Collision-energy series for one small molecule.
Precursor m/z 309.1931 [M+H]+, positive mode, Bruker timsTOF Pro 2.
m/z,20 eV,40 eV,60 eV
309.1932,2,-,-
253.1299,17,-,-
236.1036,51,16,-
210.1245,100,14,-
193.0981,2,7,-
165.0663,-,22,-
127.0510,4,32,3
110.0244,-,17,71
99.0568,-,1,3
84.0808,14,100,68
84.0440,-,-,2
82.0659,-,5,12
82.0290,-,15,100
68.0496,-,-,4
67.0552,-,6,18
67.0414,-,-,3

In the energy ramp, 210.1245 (C10H16N3O2+) starts as the base peak and 82.0290 (C4H4NO+) ends as it.
1. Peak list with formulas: 253.1299 C11H17N4O3+; 236.1036 C11H14N3O3+; 210.1245 C10H16N3O2+; 165.0663 C8H9N2O2+; 127.0510 C5H7N2O2+; 110.0244 C5H4NO2+; 84.0808 C5H10N+; 82.0659 C5H8N+
2. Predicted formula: C15H24N4O3
3. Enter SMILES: n1oc(C(=O)NC2CCN(C(=O)NC(C)(C)C)CC2)cc1C
4. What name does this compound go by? N-tert-butyl-4-(3-methyl-1,2-oxazole-5-amido)piperidine-1-carboxamide
